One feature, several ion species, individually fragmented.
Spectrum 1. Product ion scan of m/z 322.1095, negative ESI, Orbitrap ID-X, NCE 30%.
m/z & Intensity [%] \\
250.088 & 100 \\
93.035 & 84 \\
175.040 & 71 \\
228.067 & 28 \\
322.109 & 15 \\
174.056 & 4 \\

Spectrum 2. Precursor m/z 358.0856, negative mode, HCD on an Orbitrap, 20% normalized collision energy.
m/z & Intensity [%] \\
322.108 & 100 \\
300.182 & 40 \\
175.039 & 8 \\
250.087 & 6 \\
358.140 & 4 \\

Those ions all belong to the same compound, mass 323.1168 from 322.1095 as [M-H]-; 323.1162 from 358.0856 as [M+Cl]-.
{"formula": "C19H17NO4", "fragments": "from the [M+Cl]- precursor, 322.108 C19H16NO4-, 250.087 C16H12NO2-", "smiles": "Cc1cc(=O)oc2cc(NC(=O)C(C)Oc3ccccc3)ccc12"}
